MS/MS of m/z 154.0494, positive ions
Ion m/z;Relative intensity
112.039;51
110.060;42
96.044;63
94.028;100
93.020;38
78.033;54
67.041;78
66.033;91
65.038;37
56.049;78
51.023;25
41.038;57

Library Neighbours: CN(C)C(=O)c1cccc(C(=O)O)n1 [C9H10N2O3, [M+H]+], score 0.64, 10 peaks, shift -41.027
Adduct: [M+H]+
Neutral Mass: 153.0426
Formula: C7H7NO3
Smiles: Cn1c(C(=O)O)cccc1=O
Instrument: Orbitrap ID-X
Collision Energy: NCE 60
